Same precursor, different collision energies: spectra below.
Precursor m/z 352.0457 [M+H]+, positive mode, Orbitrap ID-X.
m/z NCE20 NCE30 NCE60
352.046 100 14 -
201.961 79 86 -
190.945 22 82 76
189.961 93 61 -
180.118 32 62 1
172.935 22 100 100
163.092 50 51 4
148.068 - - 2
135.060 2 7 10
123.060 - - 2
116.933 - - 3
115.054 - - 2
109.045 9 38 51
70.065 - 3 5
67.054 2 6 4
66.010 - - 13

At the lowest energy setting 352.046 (C15H16BrFN3O+) is the base peak; at the highest, 172.935 (C4H2BrN2O+) is.
1. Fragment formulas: 201.961 C5H5BrN3O+; 189.961 C4H5BrN3O+; 180.118 C11H15FN+; 172.935 C4H2BrN2O+; 163.092 C11H12F+; 135.060 C9H8F+; 109.045 C7H6F+; 66.010 C4H2O+
2. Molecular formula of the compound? C15H15BrFN3O
3. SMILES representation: C(c1cccc(F)c1)C1CCCN1C(=O)c1[nH]ncc1Br
